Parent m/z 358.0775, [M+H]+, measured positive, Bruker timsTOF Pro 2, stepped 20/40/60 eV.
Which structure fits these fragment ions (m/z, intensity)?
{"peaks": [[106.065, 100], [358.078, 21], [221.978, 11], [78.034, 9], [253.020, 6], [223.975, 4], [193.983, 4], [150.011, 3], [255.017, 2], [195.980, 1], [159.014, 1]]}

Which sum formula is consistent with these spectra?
C18H16ClN3OS
Which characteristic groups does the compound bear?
amide, benzene ring, pyridine, thiazole, aryl chloride
Please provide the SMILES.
n1ccccc1CCN(C)C(=O)c1csc(-c2ccc(Cl)cc2)n1
